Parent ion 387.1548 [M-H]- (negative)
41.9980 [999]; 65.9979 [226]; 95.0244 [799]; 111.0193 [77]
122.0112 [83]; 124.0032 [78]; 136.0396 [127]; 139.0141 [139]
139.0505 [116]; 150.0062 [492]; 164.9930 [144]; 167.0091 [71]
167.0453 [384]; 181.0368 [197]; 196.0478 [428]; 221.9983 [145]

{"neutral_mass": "388.1634", "formula": "C20H24N2O6", "fragments": "196.0478 C8H8N2O4-, 181.0368 C8H7NO4-, 167.0453 C7H7N2O3-, 136.0396 C7H6NO2-, 41.9980 CNO-", "smiles": "CCOC(=O)c1c(OCc2ccccc2)c(=O)ccn1NC(=O)OC(C)(C)C", "instrument": "Orbitrap ID-X", "collision_energy": "NCE 60%"}
